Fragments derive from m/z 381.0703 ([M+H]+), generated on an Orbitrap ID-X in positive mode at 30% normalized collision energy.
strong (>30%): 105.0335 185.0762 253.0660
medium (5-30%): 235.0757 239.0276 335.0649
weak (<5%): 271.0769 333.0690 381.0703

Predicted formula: C20H13FN2O3S
Structural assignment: O=C1C(=O)N(c2nccs2)C(c2ccccc2F)C1=C(O)c1ccccc1
